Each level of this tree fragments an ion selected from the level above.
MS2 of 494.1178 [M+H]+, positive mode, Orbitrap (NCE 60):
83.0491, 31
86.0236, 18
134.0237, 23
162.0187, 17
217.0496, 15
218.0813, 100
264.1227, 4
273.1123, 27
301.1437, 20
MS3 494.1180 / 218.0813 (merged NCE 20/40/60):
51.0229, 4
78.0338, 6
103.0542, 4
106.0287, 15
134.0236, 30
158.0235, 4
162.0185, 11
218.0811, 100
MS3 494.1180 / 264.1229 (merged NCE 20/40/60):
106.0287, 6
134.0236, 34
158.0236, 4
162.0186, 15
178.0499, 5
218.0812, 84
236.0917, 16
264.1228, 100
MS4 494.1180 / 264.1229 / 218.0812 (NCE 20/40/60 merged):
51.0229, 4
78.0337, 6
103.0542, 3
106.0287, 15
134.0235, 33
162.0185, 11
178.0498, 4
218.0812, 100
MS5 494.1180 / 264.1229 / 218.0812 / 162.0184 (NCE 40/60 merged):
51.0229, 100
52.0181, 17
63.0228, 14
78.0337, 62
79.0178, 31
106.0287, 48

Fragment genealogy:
C23H29BrNO6+, minus C11H17BrO3 gives C12H12NO3+
C23H29BrNO6+, minus C9H11BrO2 gives C14H18NO4+, minus C2H6O gives C12H12NO3+, minus C4H8 gives C8H4NO3+
- Proposed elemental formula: C23H28BrNO6
- Any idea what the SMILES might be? CCOC(=O)C1=C(N)OC2=C(C(=O)CC(C)(C)C2)C1c1cc(Br)c(OC)c(OCC)c1
